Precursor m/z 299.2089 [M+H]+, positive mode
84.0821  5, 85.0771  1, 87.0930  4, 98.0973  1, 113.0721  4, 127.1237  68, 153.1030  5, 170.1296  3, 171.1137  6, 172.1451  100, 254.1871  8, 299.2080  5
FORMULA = C14H26N4O3
FRAGMENTS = 254.1871 C13H24N3O2+; 172.1451 C8H18N3O+; 171.1137 C8H15N2O2+; 153.1030 C8H13N2O+; 127.1237 C7H15N2+; 113.0721 C5H9N2O+; 87.0930 C4H11N2+; 84.0821 C5H10N+
RDBE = 4
SMILES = CC(C)(C(N)=O)N1CCN(C(=O)NCC2CCCO2)CC1
NAME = 4-(1-carbamoyl-1-methylethyl)-N-[(oxolan-2-yl)methyl]piperazine-1-carboxamide
INSTRUMENT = Bruker timsTOF Pro 2
COLLISION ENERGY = 20/40/60 eV combined
